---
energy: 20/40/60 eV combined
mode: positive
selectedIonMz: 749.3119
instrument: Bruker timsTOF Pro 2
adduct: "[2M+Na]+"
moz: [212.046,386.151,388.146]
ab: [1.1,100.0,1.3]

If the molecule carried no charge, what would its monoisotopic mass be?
363.1617
Suggest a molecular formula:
C18H25N3O3S
Structure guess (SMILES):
Cc1ccc(C2OCCCC2NS(=O)(=O)c2cn(C(C)C)cn2)cc1
Which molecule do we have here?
N-[2-(4-methylphenyl)oxan-3-yl]-1-(propan-2-yl)-1H-imidazole-4-sulfonamide
